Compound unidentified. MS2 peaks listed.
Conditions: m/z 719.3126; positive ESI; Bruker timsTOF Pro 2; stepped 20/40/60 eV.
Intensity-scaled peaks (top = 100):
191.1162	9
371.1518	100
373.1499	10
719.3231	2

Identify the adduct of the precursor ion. [2M+Na]+. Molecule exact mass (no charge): 348.1620. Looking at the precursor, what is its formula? C34H48N8NaO4S2+. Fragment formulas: 191.1162 C9H16N2NaO+. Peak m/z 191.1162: C9H16N2NaO+. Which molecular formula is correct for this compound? C17H24N4O2S. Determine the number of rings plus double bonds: 8. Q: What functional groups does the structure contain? lactam, urea, thioether, pyridine, piperidine. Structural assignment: CCSc1ccc(NC(=O)N2CCCC(N3CCCC3=O)C2)cn1. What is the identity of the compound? N-[6-(ethylsulfanyl)pyridin-3-yl]-3-(2-oxopyrrolidin-1-yl)piperidine-1-carboxamide.
